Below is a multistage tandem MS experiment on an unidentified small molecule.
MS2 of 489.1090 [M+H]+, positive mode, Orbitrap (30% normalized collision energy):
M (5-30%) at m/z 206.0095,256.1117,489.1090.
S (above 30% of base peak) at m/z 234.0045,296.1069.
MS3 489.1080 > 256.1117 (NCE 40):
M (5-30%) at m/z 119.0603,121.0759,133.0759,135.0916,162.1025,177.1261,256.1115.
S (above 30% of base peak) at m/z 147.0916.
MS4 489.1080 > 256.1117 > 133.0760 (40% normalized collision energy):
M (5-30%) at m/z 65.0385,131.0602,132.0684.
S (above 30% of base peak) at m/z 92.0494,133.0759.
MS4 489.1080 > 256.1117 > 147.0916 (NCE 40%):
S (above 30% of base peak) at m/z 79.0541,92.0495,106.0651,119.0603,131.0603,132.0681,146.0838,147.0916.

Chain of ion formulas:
C22H25N4O3S3+ -(C11H7NOS2)-> C11H18N3O2S+ -(C3H9NO2S)-> C8H9N2+
C22H25N4O3S3+ -(C11H7NOS2)-> C11H18N3O2S+ -(C2H7NO2S)-> C9H11N2+
Anyone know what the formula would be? C22H24N4O3S3
Structure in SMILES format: CS(=O)(=O)N1CCN(c2ccccc2NC(=O)CSc2nc(-c3ccccc3)cs2)CC1
